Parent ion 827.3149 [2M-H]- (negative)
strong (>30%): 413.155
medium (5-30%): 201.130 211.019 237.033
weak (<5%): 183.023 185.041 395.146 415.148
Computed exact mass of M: 414.1613. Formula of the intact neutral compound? C22H26N2O4S. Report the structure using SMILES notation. CC(C)c1ccc2c(c1)C1(CCO2)CC1C(=O)NCc1cccc(S(N)(=O)=O)c1. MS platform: Bruker timsTOF Pro 2. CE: 60 eV. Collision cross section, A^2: 270.8.
